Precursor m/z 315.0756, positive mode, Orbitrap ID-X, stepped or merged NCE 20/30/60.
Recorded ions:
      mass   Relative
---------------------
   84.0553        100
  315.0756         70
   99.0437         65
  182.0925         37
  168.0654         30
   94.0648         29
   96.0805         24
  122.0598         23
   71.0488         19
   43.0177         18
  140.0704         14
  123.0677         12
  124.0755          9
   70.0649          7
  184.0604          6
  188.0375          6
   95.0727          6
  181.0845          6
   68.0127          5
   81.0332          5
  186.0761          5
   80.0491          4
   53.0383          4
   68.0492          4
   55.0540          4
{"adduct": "[M]+", "formula": "C11H15N4O5S+", "groups": "carboxylic acid, lactam", "smiles": "C[n+]1ccn(CC2(C)C(C(=O)O)N3C(=O)CC3S2(=O)=O)n1"}
